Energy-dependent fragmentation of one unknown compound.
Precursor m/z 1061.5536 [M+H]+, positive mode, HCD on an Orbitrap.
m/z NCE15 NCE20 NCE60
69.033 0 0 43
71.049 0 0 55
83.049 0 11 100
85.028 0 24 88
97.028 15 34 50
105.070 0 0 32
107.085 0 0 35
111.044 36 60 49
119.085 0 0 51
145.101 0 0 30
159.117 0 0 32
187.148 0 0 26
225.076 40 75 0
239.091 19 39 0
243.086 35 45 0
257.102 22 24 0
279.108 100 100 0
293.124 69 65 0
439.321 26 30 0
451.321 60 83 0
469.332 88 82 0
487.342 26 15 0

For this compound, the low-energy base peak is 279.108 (C11H19O8+) and the high-energy base peak is 83.049 (C5H7O+).
FRAGMENTS: 487.342 C30H47O5+; 469.332 C30H45O4+; 451.321 C30H43O3+; 439.321 C29H43O3+; 293.124 C12H21O8+; 279.108 C11H19O8+; 243.086 C11H15O6+; 111.044 C6H7O2+
FORMULA: C52H84O22
SMILES: C1(O)CC2(C)C(C(O)CC3(C)C2CC=C2C4CC(C)(C)CCC4(C(=O)OC4OCC(O)C(O)C4OC4OC(C)C(OC5OCC(O)C(OC6OC(C)C(O)C(O)C6O)C5O)C(O)C4O)CCC23C)C(C)(CO)C1O
